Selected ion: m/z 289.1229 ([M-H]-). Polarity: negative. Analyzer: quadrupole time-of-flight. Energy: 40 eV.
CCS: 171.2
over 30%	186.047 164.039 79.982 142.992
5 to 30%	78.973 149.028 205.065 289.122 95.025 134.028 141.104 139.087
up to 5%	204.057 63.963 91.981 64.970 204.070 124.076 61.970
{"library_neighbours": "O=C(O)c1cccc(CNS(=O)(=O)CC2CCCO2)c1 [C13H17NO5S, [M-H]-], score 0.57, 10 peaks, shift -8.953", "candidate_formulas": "C12H22N2O4S (+0.5 ppm), C11H20FN4O2P (-2.1 ppm), C12H19FN2O5 (+8.2 ppm); 29 CHNOPSFCl formulas within 10 ppm", "formula": "C12H22N2O4S", "fragments": "205.065 C7H13N2O3S-, 186.047 C7H10N2O2S-, 164.039 C5H10NO3S-, 149.028 C5H9O3S-, 142.992 C4H3N2O2S-, 95.025 C4H3N2O-, 79.982 H2NO2S-, 78.973 HNO2S-", "groups": "lactam, sulfonamide", "smiles": "CC(C)N1CC(NS(=O)(=O)CC2CCOC2)CC1=O", "name": "N-[5-oxo-1-(propan-2-yl)pyrrolidin-3-yl]-1-(oxolan-3-yl)methanesulfonamide"}
